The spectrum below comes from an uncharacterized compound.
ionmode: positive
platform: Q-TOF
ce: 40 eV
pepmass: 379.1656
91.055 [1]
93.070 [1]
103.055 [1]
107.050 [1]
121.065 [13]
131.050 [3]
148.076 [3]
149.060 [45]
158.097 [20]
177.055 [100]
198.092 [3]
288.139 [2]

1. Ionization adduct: [M+H]+
2. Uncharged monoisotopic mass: 378.1580
3. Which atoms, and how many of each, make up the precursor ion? C22H23N2O4+
4. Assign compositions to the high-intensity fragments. 177.055 C10H9O3+; 158.097 C11H12N+; 149.060 C9H9O2+
5. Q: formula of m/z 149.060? C9H9O2+
6. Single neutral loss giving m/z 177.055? C12H14N2O
7. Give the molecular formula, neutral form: C22H22N2O4
8. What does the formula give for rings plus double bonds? 13
9. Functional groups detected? carboxylic acid; amide; benzene ring; indole
10. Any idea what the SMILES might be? CCc1cccc2c(CC(=O)NC(C(=O)O)c3ccc4c(c3)CCO4)c[nH]c12
